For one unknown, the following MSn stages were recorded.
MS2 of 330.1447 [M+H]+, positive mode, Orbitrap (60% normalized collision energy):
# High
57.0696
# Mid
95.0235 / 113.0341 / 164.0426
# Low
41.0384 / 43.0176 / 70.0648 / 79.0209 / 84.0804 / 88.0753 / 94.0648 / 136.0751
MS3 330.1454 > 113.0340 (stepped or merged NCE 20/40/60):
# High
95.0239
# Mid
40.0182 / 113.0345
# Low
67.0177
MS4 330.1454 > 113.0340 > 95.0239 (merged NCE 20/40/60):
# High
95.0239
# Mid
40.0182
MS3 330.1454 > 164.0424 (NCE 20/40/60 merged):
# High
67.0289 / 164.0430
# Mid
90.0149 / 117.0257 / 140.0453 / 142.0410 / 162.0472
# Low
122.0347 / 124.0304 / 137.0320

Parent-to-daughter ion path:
C17H20N3O4+ -(C13H15NO2)-> C4H5N2O2+ -(H2O)-> C4H3N2O+
- Empirical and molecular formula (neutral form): C17H19N3O4
- Structure, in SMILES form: CC(=O)c1ccc(NC(=O)c2ccn(C(=O)OCC(C)C)n2)cc1
